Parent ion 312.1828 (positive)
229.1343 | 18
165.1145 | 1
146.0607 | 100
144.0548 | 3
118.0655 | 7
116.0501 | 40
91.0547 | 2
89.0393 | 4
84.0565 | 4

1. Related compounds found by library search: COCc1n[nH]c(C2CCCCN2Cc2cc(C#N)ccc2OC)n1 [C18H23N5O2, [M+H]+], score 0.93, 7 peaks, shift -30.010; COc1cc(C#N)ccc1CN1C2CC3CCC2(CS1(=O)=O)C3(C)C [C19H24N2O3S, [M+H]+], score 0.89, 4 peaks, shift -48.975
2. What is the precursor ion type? [M+H]+
3. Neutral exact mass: 311.1746
4. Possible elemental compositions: C17H21N5O (+2.9 ppm), C16H25NO5 (+7.2 ppm), C14H25N5OS (-7.9 ppm), C14H31ClNO2P (-8.3 ppm); 20 CHNOPSFCl formulas within 10 ppm
5. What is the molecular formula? C17H21N5O
6. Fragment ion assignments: 229.1343 C14H17N2O+, 146.0607 C9H8NO+, 118.0655 C8H8N+, 116.0501 C8H6N+, 89.0393 C7H5+
7. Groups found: methoxy, tertiary amine, nitrile, benzene ring, piperidine
8. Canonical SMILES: COc1ccc(C#N)cc1CN1CCCCC1c1n[nH]c(C)n1
9. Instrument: Bruker timsTOF Pro 2
10. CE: 40 eV
11. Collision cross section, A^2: 172.8
